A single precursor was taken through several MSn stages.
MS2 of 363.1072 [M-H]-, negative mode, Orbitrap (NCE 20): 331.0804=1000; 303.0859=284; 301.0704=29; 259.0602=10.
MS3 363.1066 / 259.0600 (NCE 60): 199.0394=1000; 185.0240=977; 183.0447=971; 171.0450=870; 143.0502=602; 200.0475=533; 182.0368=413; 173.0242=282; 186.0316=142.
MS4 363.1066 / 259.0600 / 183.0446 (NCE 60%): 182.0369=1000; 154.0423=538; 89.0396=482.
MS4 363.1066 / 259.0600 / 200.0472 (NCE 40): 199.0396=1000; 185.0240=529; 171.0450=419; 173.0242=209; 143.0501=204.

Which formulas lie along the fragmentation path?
C18H19O8-, minus C4H8O3 gives C14H11O5-, minus C2H4O3 gives C12H7O2-
C18H19O8-, minus C4H8O3 gives C14H11O5-, minus C2H3O2 gives C12H8O3-
{"formula": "C18H20O8", "class": "Benzenoids > Indanes > Indanones", "smiles": "COC(=O)CC1CC2(C(=O)c3c(O)cccc3C2(O)C(=O)OC)C(C)O1"}
